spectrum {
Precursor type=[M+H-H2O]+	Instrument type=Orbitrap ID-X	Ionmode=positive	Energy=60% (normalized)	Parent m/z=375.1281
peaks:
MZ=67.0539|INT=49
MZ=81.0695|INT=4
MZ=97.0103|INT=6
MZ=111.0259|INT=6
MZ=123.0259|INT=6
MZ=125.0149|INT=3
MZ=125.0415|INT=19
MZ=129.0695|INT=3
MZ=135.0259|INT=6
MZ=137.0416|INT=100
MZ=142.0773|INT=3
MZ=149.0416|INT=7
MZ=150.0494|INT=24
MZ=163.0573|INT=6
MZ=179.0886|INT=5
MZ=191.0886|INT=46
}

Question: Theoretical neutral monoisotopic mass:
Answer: 392.1325
Question: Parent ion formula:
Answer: C20H24ClN2OS+
Question: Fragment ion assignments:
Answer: 191.0886 C12H15S+; 137.0416 C8H9S+; 67.0539 C5H7+
Question: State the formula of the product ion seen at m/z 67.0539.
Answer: C5H7+
Question: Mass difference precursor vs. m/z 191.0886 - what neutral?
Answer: C8H9ClN2O
Question: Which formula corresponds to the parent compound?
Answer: C20H25ClN2O2S
Question: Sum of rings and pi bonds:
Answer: 9
Question: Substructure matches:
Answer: alcohol; urea; benzene ring; thiophene; aryl chloride
Question: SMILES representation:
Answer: CC(O)c1ccc(C2(CNC(=O)NCc3ccc(Cl)cc3)CCCC2)s1
